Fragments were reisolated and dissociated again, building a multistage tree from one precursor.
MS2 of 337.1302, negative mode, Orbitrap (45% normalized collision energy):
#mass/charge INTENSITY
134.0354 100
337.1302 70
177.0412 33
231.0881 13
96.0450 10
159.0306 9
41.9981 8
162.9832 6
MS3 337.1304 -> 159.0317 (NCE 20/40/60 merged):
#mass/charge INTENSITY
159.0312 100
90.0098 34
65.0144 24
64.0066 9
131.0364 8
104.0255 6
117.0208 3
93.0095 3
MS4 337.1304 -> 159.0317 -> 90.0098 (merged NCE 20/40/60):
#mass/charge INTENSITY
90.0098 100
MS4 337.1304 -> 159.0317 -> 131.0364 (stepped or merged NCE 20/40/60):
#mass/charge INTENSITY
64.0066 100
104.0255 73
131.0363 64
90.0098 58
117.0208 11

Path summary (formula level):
C18H17N4O3- -(C11H14O2)-> C7H3N4O- -(CO)-> C6H3N4-
Q: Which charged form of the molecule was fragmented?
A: [M-H]-
Q: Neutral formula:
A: C18H18N4O3
Q: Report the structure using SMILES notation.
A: O=C(NCC1(C(O)c2ccccc2)CC1)c1c[nH]n2c(=O)ccnc12
